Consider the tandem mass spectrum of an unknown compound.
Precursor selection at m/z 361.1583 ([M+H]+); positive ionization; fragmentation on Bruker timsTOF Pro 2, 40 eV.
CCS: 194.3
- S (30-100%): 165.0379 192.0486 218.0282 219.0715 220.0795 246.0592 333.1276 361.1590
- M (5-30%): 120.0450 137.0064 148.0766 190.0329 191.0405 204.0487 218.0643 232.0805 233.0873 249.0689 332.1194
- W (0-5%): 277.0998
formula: C19H24N2O3S
groups: amide; alcohol; benzene ring; thiazole
smiles: CCOc1ccc(-c2nc(C)c(C(=O)N(C)CC(O)C3CC3)s2)cc1
